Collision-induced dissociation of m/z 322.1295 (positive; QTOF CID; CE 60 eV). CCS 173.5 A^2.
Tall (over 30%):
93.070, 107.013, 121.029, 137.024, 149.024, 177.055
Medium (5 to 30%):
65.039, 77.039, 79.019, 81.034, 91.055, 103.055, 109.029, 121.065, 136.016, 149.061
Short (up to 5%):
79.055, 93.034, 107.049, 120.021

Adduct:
[M+H]+
Formula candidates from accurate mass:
C17H15N5O2 (-1.1 ppm), C16H19NO6 (+3.1 ppm), C8H22F2N5O2PS (+7.0 ppm), C7H22ClFN7O2P (-7.1 ppm); 44 CHNOPSFCl formulas within 10 ppm
MolecularFormula:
C16H19NO6
Looking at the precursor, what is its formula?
C16H20NO6+
State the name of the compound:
2-[4-(3,4-dihydro-2H-1,5-benzodioxepine-7-carbonyl)morpholin-3-yl]acetic acid
Give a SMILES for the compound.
O=C(O)CC1COCCN1C(=O)c1ccc2c(c1)OCCCO2
